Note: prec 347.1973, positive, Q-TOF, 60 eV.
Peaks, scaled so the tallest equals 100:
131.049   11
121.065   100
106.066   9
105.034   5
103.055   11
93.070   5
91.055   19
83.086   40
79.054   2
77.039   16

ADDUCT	[M+H]+
FORMULA	C19H26N2O4
SMILES	COC(=O)CC(NC(=O)CNC(=O)C1CCCCC1)c1ccccc1
NAME	methyl 3-[2-(cyclohexylformamido)acetamido]-3-phenylpropanoate
